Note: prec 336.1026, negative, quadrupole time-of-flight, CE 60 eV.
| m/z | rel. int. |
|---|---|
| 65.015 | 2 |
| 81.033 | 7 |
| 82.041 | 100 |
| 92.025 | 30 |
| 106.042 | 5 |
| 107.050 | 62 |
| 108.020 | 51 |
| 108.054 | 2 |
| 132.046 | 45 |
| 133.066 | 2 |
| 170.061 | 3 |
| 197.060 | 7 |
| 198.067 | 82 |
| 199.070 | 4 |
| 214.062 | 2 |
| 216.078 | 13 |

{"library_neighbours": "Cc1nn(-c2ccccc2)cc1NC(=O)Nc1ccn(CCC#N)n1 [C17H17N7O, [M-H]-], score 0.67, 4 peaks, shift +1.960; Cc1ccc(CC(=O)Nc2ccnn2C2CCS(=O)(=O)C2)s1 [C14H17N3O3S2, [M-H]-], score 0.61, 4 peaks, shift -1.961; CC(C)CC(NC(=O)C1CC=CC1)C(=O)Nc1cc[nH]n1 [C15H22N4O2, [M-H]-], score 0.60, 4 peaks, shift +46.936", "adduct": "[M-H]-", "neutral_mass": "337.1096", "formula": "C15H19N3O4S", "smiles": "CCS(=O)(=O)CCn1ccc(NC(=O)c2ccc(C)cc2O)n1"}
